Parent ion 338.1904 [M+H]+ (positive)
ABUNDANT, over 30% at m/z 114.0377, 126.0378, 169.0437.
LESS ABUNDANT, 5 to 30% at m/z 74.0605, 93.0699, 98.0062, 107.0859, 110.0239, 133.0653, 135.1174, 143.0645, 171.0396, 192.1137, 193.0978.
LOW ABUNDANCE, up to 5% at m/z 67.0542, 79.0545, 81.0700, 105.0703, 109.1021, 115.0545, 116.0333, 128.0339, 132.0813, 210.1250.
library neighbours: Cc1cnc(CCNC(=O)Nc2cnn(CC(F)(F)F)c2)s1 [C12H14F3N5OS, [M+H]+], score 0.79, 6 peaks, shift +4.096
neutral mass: 337.1824
formula: C17H27N3O2S
groups: urea; thiazole
smiles: CC(CNC(=O)NC1CCOC2(CCCCC2)C1)c1nccs1
instrument: Bruker timsTOF Pro 2
collision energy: 40 eV
ccs: 187.9
